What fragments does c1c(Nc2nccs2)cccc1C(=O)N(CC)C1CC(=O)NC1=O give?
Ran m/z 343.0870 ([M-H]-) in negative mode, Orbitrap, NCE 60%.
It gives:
M/Z,I(rel) %,Ion
41.9981,2.4,CNO-
96.0086,13.2,C4H2NO2-
97.9939,2.6,C3H2N2S-
99.0018,6.0,C3H3N2S-
117.0454,11.6,
160.0511,2.9,
175.0330,2.9,C9H7N2S-
188.0823,100.0,C10H10N3O-
